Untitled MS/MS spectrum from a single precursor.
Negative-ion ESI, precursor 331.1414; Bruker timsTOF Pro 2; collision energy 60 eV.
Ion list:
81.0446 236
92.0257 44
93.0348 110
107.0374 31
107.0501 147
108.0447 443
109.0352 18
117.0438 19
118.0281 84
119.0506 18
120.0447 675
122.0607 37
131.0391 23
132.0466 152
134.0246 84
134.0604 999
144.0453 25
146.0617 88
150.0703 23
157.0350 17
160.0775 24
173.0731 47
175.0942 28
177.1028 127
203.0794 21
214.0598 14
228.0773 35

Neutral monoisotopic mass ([M+HCOO]-): 331.1414 - 44.9982 = 286.1432 Da
Mass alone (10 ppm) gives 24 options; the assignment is C15H18N4O2, error +0.8 ppm, RDBE 9.
Annotated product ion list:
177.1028 C10H13N2O-, loss of C6H6N2O3
134.0604 C8H8NO-, loss of C8H11N3O3
132.0466 C8H6NO-, loss of C8H13N3O3
120.0447 C7H6NO-, loss of C9H13N3O3
108.0447 C6H6NO-, loss of C10H13N3O3
107.0501 C7H7O-, loss of C9H12N4O3
81.0446 C4H5N2-, loss of C12H14N2O4
Q: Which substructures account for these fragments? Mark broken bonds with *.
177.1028 *N1CCN(c2cccc(O)c2)CC1
108.0447 *N(*)c1cccc(O)c1
81.0446 *c1cnn(C)c1
Identified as Cn1cc(C(=O)N2CCN(c3cccc(O)c3)CC2)cn1 (molecular formula C15H18N4O2).
